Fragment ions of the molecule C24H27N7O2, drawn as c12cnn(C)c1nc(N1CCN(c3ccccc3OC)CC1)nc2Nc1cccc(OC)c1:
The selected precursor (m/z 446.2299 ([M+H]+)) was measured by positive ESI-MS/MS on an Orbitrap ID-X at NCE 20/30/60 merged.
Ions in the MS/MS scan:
# MAJOR
297.146 [C15H17N6O+] / 446.229 [C24H28N7O2+]
# MODERATE
120.044 [C7H6NO+] / 254.103 [C13H12N5O+] / 281.115 [C14H13N6O+] / 282.123 / 295.130 [C15H15N6O+] / 323.161 [C17H19N6O+]
# MINOR
118.065 [C8H8N+] / 121.052 [C7H7NO+] / 150.091 [C9H12NO+] / 253.119 [C13H13N6+] / 254.129 / 308.138
